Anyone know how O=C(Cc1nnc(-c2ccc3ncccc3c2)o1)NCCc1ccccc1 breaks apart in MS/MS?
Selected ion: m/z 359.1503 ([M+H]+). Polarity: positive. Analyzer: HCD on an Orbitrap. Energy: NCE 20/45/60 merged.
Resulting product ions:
105.0697 57
116.0494 29
128.0494 48
129.0572 27
134.0599 84
143.0603 72
155.0603 128
171.0553 915
172.0629 71
212.0818 35
238.0611 166
359.1497 999
